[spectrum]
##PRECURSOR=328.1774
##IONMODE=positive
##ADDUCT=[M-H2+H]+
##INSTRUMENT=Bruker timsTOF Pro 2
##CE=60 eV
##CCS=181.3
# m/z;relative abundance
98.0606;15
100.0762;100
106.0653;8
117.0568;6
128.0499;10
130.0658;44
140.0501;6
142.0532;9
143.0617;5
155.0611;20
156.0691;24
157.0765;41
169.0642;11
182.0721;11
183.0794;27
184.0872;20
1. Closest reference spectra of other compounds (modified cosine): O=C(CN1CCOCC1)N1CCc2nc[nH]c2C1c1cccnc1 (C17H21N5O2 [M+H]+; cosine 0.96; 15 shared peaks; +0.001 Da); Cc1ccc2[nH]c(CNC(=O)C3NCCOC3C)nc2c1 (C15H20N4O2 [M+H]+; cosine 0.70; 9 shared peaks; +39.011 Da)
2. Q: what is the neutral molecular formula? C17H23N5O2
3. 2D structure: c1(=O)[nH]nc(C2CCN(C(=O)CCc3ccccn3)CC2)n1CC
